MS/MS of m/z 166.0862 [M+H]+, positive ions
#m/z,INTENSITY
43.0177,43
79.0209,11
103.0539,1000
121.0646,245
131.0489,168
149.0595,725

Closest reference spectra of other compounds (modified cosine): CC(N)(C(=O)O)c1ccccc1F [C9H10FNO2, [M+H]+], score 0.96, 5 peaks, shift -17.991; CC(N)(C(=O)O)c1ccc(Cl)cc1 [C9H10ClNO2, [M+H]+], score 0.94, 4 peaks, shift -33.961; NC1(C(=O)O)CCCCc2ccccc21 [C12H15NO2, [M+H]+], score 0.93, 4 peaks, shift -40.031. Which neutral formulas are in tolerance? C9H11NO2 (-0.3 ppm), C4H12ClN5 (+4.8 ppm). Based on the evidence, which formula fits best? C9H11NO2. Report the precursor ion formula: C9H12NO2+. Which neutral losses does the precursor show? H3N (ammonia) to 149.0595. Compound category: Organic acids and derivatives / Carboxylic acids and derivatives. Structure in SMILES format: O=C(O)C(C)(N)c1ccccc1. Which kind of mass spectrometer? Orbitrap ID-X. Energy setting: NCE 20%.
